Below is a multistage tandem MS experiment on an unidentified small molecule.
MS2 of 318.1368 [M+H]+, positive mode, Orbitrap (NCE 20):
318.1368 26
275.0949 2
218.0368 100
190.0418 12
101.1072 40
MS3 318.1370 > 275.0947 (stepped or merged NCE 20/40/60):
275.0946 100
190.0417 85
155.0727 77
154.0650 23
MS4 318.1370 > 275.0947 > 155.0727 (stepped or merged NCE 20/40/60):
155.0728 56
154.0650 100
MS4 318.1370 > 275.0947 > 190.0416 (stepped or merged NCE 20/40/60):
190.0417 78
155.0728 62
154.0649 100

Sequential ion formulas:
C17H21ClN3O+ -(C2H5N)-> C15H16ClN2O+ -(C4H7ClNO)-> C11H9N+
C17H21ClN3O+ -(C2H5N)-> C15H16ClN2O+ -(C4H7NO)-> C11H9ClN+
formula: C17H20ClN3O
smiles: CN1CCN(C(=O)Cc2cccn2-c2cccc(Cl)c2)CC1
name: 2-[1-(3-CHLOROPHENYL)-1H-PYRROL-2-YL]-1-(4-METHYLPIPERAZIN-1-YL)ETHAN-1-ONE
